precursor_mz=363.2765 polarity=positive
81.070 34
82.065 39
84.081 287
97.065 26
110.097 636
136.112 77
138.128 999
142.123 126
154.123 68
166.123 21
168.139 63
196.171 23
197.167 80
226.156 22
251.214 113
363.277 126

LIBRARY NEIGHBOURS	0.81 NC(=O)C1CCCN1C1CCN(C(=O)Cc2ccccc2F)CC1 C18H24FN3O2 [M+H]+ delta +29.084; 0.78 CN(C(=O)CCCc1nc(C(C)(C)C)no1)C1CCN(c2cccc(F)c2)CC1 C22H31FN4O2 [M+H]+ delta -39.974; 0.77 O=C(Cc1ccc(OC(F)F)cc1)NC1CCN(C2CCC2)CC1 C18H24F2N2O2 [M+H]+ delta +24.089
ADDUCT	[M+H]+
CANDIDATE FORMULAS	C20H34N4O2 (+2.9 ppm), C20H42OS2 (+4.2 ppm), C13H31FN10O (+7.1 ppm); 13 CHNOPSFCl formulas within 10 ppm
FORMULA	C20H34N4O2
FRAGMENTS	251.214 C15H27N2O+, 142.123 C8H16NO+, 138.128 C9H16N+, 110.097 C7H12N+, 84.081 C5H10N+
SMILES	CC(C)c1noc(C(NC2CCN(CC3CC3)CC2)C2CCOCC2)n1
INSTRUMENT	Bruker timsTOF Pro 2
COLLISION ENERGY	40 eV
CCS	190.3
